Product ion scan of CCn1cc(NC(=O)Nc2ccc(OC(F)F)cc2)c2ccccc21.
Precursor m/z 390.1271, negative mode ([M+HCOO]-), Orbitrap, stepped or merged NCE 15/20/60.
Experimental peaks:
44.9977:62 107.0370:410 118.0291:115 138.0352:23 158.0414:999 344.1206:585
